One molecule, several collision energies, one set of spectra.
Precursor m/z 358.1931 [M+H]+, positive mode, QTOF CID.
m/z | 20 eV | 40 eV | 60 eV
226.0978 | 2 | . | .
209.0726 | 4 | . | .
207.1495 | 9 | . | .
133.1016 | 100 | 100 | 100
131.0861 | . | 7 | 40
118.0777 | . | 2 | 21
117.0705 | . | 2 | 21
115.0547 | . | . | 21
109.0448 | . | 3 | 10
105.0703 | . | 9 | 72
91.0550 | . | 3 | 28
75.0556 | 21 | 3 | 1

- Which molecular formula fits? C20H24FN3O2
- Compound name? N-[1-(2,5-dimethylphenyl)ethyl]-2-({[(4-fluorophenyl)methyl]carbamoyl}amino)acetamide
- SMILES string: Cc1ccc(C)c(C(C)NC(=O)CNC(=O)NCc2ccc(F)cc2)c1
